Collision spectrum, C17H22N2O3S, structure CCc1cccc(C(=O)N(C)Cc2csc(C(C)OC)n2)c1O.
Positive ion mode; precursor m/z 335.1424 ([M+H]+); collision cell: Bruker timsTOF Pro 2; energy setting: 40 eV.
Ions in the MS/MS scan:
{"msms": [[149.060,100,"C9H9O2+"],[126.038,33,"C6H8NS+"],[156.048,29,"C7H10NOS+"],[155.065,14,"C7H11N2S+"],[103.055,9,"C8H7+"],[124.021,7,"C6H6NS+"],[93.071,3,"C7H9+"],[91.055,3,"C7H7+"]]}
